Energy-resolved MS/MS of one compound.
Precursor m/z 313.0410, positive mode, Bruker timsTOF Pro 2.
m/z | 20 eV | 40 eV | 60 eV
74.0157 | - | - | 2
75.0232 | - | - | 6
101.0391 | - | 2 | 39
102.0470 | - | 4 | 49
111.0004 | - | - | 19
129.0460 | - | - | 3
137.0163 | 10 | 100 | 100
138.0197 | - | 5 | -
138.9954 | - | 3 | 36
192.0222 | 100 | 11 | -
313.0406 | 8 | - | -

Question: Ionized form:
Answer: [M+H]+
Question: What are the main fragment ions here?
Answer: 192.0222 C10H7ClNO+; 138.9954 C5H3N2OS+; 111.0004 C6H4Cl+
Question: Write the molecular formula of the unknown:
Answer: C13H13ClN2O3S
Question: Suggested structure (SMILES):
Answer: O=S1(=O)CCCN1Cc1ncc(-c2ccc(Cl)cc2)o1
